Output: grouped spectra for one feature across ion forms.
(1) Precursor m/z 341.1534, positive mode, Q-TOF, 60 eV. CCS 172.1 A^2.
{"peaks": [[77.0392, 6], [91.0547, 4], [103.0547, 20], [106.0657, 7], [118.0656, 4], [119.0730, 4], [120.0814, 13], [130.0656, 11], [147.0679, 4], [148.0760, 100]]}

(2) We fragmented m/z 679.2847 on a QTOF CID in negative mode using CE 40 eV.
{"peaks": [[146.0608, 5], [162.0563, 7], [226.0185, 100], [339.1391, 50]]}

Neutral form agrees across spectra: 340.1461 from 341.1534 as [M+H]+; 340.1460 from 679.2847 as [2M-H]-.
Molecular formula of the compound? C16H24N2O4S. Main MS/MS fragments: from the [M+H]+ precursor, 148.0760 C9H10NO+, 130.0656 C9H8N+, 120.0814 C8H10N+, 106.0657 C7H8N+, 103.0547 C8H7+. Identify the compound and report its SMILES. CN(C1CCCCC1)S(=O)(=O)Nc1cccc(CCC(=O)O)c1. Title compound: 3-(3-{[cyclohexyl(methyl)sulfamoyl]amino}phenyl)propanoic acid.
